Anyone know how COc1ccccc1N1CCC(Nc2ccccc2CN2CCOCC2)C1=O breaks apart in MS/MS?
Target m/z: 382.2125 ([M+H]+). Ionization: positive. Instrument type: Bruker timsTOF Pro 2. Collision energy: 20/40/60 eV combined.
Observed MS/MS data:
strong (>30%): 295.1457 [C18H19N2O2+]
medium (5-30%): 117.0596 [C8H7N+] 120.0454 [C7H6NO+] 121.0532 [C7H7NO+] 132.0818 [C9H10N+] 136.0766 [C8H10NO+] 144.0817 [C10H10N+] 382.2139 [C22H28N3O3+]
weak (<5%): 91.0556 [C7H7+] 115.0552 [C9H7+] 150.0923 [C9H12NO+] 160.0767 [C10H10NO+] 267.1500 [C17H19N2O+]
Collision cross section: 188.6
